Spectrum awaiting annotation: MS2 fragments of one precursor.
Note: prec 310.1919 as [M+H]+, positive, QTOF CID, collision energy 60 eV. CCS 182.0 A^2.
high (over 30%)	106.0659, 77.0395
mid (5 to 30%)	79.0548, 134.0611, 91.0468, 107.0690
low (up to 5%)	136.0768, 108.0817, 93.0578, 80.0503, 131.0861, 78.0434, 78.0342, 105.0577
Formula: C19H23N3O
Smiles: Cc1ccc(C(=O)N2CC(CN)C(c3ccccc3)C2)c(C)n1
